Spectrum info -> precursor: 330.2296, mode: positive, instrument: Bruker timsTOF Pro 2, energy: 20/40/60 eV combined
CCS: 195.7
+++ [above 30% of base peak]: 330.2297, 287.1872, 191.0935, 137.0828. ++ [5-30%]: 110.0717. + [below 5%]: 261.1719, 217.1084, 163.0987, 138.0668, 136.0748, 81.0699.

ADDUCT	[M+H]+
FORMULA	C18H27N5O
SMILES	O=C(Nc1cnc(N2CCNCC2)nc1)C1CC2(CCCCC2)C1
